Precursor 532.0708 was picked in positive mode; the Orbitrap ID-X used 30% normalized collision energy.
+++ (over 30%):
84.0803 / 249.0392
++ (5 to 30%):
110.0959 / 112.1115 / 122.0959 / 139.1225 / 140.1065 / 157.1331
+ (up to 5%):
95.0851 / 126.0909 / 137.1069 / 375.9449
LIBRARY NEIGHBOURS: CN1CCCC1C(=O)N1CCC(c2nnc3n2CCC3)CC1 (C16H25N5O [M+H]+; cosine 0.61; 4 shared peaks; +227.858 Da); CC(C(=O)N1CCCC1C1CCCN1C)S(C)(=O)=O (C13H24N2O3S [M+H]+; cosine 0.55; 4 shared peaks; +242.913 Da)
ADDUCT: [M+H]+
NEUTRAL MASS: 531.0631
FORMULA: C21H21F3IN3O2
PRECURSOR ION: C21H22F3IN3O2+
FRAGMENTS: 249.0392 C13H6F3NO+; 140.1065 C8H14NO+; 122.0959 C8H12N+; 112.1115 C7H14N+; 84.0803 C5H10N+
CLASS: Benzoic acids and derivatives
NAME: Cobimetinib
SMILES: O=C(c1ccc(F)c(F)c1Nc1ccc(I)cc1F)N1CC(O)(C2CCCCN2)C1
